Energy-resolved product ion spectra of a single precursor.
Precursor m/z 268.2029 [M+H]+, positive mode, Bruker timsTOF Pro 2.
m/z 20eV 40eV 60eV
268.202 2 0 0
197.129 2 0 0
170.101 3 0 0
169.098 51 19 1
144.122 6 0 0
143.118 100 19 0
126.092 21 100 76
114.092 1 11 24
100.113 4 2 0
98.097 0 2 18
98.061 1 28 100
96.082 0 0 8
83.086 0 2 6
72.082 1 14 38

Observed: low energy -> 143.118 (C7H15N2O+) base peak; high energy -> 98.061 (C5H8NO+) base peak.
1. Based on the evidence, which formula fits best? C14H25N3O2
2. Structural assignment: O=C(NCCC(=O)N1CCCC1)NC1CCCCC1
